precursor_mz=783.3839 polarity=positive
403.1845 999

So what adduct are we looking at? [2M+Na]+. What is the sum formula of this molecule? C20H24N6O2. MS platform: Bruker timsTOF Pro 2. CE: 20/40/60 eV combined. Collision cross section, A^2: 261.1.
